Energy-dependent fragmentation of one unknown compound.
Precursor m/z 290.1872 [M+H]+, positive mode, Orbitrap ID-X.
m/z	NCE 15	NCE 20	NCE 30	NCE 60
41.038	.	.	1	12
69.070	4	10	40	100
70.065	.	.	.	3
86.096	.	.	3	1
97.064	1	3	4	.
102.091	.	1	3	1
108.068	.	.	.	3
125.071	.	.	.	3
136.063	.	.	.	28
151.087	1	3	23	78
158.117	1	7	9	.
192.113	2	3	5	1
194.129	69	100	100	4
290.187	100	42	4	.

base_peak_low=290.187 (C16H24N3O2+); base_peak_high=69.070 (C5H9+)
Q: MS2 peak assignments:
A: 194.129 C10H16N3O+; 151.087 C8H11N2O+; 136.063 C7H8N2O+; 69.070 C5H9+; 41.038 C3H5+
Q: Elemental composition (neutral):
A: C16H23N3O2
Q: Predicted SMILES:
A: COc1ccc(N2CCN(C(=O)C3CCCC3)CC2)nc1
